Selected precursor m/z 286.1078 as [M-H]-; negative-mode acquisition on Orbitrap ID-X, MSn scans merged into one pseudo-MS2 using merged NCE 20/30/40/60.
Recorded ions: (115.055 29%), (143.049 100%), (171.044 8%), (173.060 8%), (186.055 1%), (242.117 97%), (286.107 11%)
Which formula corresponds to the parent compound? C16H17NO4. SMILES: CC(C)C(NC(=O)c1cc2ccccc2cc1O)C(=O)O.
